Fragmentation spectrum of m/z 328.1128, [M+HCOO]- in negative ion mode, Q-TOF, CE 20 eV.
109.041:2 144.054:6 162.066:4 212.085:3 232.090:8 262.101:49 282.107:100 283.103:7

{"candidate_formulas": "C16H17N3S (+1.0 ppm), C13H15F2N3O2 (+4.8 ppm), C18H18ClN (+6.4 ppm); 22 CHNOPSFCl formulas within 10 ppm", "formula": "C13H15F2N3O2", "fragments": "282.107 C13H14F2N3O2-; 162.066 C8H8N3O-", "groups": "alcohol, tertiary amine, pyrrolidine, furan, pyrazole", "name": "(4,4-difluoro-1-{[5-(1H-pyrazol-5-yl)furan-2-yl]methyl}pyrrolidin-2-yl)methanol", "smiles": "c1(CN2CC(F)(F)CC2CO)ccc(-c2ccn[nH]2)o1"}
